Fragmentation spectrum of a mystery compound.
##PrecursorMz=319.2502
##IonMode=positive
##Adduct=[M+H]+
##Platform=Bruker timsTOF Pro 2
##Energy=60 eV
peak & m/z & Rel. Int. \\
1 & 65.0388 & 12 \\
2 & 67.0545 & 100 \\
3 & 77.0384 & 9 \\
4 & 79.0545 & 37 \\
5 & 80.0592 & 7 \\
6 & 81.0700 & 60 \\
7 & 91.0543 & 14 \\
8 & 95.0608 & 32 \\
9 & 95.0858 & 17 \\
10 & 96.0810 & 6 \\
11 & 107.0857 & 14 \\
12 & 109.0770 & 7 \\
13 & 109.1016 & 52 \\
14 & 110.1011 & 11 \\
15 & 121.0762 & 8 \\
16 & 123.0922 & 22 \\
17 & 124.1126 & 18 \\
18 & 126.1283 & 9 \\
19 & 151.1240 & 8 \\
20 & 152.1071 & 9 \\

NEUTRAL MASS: 318.2420
FORMULA: C18H30N4O
RDBE: 6
SMILES: CC(C)C(CNC(=O)N1CCC2(CCCC2)C1)c1ccnn1C
